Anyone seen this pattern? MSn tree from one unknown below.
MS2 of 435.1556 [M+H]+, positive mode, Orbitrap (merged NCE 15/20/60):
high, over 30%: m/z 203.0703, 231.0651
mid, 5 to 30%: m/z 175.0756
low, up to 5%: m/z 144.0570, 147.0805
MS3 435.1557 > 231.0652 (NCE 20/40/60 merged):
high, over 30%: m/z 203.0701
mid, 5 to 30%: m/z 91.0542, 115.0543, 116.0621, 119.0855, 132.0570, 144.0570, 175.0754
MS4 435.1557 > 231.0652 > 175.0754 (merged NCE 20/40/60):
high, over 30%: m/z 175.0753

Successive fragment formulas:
C24H23N2O6+ -(C11H12N2O2)-> C13H11O4+ -(C2O2)-> C11H11O2+
Formula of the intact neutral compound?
C24H22N2O6
Putative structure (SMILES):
Cc1cc(O)c2c(C)c(CC(=O)NC(Cc3c[nH]c4ccccc34)C(=O)O)c(=O)oc2c1
